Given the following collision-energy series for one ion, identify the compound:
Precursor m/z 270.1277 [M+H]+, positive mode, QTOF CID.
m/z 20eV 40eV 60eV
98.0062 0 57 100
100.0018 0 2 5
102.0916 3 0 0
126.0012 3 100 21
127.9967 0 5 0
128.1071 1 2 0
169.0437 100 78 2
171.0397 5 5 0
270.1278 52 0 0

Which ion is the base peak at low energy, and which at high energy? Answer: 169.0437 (C7H9N2OS+) and 98.0062 (C4H4NS+), respectively.
fragments: 169.0437 C7H9N2OS+, 126.0012 C5H4NOS+, 98.0062 C4H4NS+
formula: C12H19N3O2S
smiles: Cc1ncc(C(=O)NCCN2CCOCC2C)s1
name: 2-methyl-N-[2-(3-methylmorpholin-4-yl)ethyl]-1,3-thiazole-5-carboxamide
